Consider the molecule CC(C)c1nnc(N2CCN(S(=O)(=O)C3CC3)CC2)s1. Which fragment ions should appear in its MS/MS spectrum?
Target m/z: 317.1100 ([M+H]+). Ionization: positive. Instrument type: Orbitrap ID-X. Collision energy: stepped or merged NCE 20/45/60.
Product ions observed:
68.049 [5] C4H6N+ | 69.057 [3] C4H7N+ | 88.009 [2] | 127.032 [3] C5H7N2S+ | 142.043 [3] C5H8N3S+ | 144.059 [47] C5H10N3S+ | 146.956 [2] | 156.059 [12] C6H10N3S+ | 157.067 [8] C6H11N3S+ | 170.075 [2] C7H12N3S+ | 317.110 [100] C12H21N4O2S2+
